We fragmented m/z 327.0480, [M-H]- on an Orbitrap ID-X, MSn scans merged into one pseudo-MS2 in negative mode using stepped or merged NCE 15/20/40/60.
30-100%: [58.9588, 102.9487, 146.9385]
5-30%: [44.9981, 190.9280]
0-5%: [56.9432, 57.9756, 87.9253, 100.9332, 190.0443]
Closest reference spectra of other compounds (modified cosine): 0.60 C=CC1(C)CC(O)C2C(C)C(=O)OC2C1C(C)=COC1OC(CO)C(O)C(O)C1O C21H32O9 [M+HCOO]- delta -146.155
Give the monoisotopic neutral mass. 328.0549
Candidate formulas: C16H13ClN4S (+1.0 ppm), C15H15Cl2FN2O (+2.2 ppm), C13H11ClF2N4O2 (+4.3 ppm), C8H16F4N2O3S2 (+4.4 ppm), C15H18Cl2N2S (-4.6 ppm); 46 CHNOPSFCl formulas within 5 ppm
Neutral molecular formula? C16H13ClN4S
Can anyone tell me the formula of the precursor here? C16H12ClN4S-
Give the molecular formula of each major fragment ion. 190.0443 C9H8N3S-
2D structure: Clc1ccccc1C1Nn2c(Cc3ccccc3)nnc2S1
